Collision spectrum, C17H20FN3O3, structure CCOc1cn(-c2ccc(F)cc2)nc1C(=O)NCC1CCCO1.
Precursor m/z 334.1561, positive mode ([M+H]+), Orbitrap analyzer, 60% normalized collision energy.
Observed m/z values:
# >30%
122.0397, 205.0405 [C10H6FN2O2+], 215.0612 [C12H8FN2O+], 223.0511
# 5-30%
56.0493 [C3H6N+], 110.0398, 123.0350, 124.0554, 150.0711, 177.0821 [C10H10FN2+], 178.0660, 205.0768 [C11H10FN2O+], 233.0719 [C12H10FN2O2+]
# <5%
43.0178 [C2H3O+], 84.0442 [C4H6NO+], 111.0475, 148.0554, 150.0346, 160.0553, 176.0743 [C10H9FN2+]
